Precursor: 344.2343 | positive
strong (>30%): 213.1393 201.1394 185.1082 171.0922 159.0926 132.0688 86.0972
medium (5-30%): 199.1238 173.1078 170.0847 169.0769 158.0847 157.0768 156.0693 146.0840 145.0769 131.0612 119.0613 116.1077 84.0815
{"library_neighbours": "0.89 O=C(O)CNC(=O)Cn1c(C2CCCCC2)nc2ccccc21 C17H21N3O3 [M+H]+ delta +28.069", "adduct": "[M+H]+", "formula": "C20H29N3O2", "fragments": "201.1394 C13H17N2+; 185.1082 C12H13N2+; 171.0922 C11H11N2+; 159.0926 C10H11N2+; 86.0972 C5H12N+", "smiles": "C(C)(O)CN(CC)C(=O)Cn1c(C2CCCCC2)nc2ccccc21", "instrument": "Bruker timsTOF Pro 2", "collision_energy": "60 eV", "ccs": "185.7"}
